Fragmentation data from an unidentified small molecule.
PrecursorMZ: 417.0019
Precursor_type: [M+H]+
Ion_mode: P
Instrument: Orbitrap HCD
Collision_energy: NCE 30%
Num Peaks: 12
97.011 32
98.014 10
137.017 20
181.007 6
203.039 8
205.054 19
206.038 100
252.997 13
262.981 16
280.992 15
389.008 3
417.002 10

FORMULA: C17H13BrN4O2S
SMILES: O=C1NCCN(C(=O)c2nc3cccnc3s2)C1c1cccc(Br)c1
